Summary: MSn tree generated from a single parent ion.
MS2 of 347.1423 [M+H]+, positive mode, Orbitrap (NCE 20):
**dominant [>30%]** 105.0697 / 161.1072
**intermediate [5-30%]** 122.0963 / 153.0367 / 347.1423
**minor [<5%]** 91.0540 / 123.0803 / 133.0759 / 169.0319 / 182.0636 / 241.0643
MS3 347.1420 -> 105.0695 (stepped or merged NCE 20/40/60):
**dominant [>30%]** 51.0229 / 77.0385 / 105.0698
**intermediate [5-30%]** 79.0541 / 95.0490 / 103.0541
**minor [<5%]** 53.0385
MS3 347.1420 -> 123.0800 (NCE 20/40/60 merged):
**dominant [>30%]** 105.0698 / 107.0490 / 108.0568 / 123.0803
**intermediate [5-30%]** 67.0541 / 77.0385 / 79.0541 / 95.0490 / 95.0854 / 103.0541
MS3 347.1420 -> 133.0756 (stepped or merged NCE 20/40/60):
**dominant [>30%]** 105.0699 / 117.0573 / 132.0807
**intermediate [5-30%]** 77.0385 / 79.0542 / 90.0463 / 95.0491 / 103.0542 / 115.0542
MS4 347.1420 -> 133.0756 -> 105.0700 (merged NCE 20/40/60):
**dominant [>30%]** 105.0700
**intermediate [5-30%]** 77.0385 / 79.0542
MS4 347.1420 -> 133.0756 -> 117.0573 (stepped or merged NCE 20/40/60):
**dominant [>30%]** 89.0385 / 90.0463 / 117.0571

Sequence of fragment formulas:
C18H23N2O3S+ -(C10H14N2O3S)-> C8H9+
Elemental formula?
C18H22N2O3S
Annotated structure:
Cc1ccc(C)cc1S(=O)(=O)NCC(=O)NCCc1ccccc1
